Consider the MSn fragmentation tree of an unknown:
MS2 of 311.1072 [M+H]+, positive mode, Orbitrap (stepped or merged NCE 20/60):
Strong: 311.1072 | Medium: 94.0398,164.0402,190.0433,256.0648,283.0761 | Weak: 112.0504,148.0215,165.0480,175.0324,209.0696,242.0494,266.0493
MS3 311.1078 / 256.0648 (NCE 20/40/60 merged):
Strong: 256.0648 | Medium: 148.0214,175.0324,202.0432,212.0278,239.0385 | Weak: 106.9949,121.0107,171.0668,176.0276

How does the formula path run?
C15H15N6S+, minus C3H5N gives C12H10N5S+
Formula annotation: C15H14N6S
Resolved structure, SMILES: CCn1cnc2c(Nc3ccc4sc(C)nc4c3)ncnc21
